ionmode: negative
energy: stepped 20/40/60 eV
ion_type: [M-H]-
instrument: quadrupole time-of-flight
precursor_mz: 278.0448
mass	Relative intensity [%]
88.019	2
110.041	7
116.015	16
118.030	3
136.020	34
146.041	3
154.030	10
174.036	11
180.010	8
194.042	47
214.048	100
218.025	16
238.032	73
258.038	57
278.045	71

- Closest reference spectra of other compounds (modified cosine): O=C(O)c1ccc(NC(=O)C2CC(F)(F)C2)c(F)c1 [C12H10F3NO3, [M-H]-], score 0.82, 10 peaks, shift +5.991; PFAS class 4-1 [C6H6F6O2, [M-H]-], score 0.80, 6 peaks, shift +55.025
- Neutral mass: 279.0519
- Candidate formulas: C11H9F4NO3 (+0.8 ppm), C9H14NO7P (+4.6 ppm), C9H15ClN3O3P (-6.7 ppm); 41 CHNOPSFCl formulas within 10 ppm
- What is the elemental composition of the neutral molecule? C11H9F4NO3
- Suggested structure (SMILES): CC(C(=O)Nc1ccc(C(=O)O)cc1F)C(F)(F)F
